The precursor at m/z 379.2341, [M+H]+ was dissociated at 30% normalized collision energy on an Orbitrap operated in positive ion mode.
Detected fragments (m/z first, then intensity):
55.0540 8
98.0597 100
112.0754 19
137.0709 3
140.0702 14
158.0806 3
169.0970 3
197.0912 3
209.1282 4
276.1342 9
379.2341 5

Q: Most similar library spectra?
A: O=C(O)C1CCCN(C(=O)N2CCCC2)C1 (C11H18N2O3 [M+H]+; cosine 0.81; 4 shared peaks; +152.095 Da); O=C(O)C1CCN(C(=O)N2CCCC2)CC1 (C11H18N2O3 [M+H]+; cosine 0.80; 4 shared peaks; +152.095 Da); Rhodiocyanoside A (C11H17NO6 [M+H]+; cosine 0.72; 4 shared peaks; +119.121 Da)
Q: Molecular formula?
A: C19H30N4O4
Q: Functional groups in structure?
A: methoxy, urea, piperidine, pyrrolidine
Q: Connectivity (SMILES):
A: COCC1(c2noc(C3CCN(C(=O)N4CCCC4)CC3)n2)CCOCC1
